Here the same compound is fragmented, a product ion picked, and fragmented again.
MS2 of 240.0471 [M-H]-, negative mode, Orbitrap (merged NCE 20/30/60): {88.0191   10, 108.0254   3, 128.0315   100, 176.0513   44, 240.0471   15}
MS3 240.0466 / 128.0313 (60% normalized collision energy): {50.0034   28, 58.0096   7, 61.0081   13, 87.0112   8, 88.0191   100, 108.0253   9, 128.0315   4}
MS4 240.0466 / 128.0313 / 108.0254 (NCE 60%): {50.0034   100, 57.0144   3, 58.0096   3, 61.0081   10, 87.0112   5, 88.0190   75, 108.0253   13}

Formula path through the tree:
C11H8F2NO3-, minus C5H4O3 gives C6H4F2N-, minus FH gives C6H3FN-
FORMULA: C11H9F2NO3
SMILES: O=C(O)C1(C(=O)Nc2c(F)cccc2F)CC1
